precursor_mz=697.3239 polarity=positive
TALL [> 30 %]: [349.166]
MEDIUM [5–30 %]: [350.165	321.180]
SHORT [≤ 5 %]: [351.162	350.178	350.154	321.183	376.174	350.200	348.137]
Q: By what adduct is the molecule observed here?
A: [2M+H]+
Q: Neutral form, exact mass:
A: 348.1586
Q: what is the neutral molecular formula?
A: C20H20N4O2
Q: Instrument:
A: Bruker timsTOF Pro 2
Q: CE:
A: 20 eV
Q: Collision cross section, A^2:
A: 262.5
